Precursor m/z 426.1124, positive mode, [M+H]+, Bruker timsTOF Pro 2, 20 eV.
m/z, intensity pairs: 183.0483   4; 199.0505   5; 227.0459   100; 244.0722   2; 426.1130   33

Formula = C21H19N3O5S
Smiles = CS(=O)(=O)CC(NC(=O)Cn1cnc2c(oc3ccccc32)c1=O)c1ccccc1
